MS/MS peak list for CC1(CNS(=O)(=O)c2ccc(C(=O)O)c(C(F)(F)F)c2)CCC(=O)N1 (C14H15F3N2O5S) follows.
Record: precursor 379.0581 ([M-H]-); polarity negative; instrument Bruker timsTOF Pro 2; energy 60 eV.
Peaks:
S (>30%) at m/z 160.0380.
M (5-30%) at m/z 127.0878 [C6H11N2O-], 144.0201 [C7H3F3-], 145.0276 [C7H4F3-], 223.9980.
W (<5%) at m/z 144.0148, 161.0217 [C7H4F3O-], 207.9797.
CCS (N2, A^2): 182.2
